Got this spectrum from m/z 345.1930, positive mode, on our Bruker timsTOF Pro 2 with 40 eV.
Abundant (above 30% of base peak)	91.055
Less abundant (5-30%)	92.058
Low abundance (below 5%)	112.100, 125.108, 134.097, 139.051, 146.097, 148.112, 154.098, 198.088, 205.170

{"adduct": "[M+H]+", "formula": "C18H24N4O3", "precursor_ion": "C18H25N4O3+", "name": "3-[2-(4-benzyl-2-methyl-1,4-diazepan-1-yl)-2-oxoethyl]-5-methyl-2,3-dihydro-1,3,4-oxadiazol-2-one", "smiles": "C1CN(Cc2ccccc2)CC(C)N(C(=O)Cn2nc(C)oc2=O)C1"}
